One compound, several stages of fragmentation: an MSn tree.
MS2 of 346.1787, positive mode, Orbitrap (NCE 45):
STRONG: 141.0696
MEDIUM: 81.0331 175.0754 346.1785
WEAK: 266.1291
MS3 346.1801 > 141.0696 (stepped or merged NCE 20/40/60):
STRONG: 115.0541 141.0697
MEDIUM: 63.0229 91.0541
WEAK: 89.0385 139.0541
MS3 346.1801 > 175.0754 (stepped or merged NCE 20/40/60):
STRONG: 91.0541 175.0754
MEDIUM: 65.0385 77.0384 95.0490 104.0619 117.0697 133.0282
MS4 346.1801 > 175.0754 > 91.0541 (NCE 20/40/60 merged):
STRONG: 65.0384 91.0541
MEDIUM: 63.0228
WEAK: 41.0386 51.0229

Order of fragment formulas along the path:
C23H24NO2+ -(C12H15NO2)-> C11H9+
C23H24NO2+ -(C12H13N)-> C11H11O2+ -(C4H4O2)-> C7H7+
Q: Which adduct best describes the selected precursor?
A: [M+H]+
Q: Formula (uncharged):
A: C23H23NO2
Q: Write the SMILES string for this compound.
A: CN(Cc1cccc2ccccc12)C(=O)c1ccc2c(c1)CC(C)(C)O2
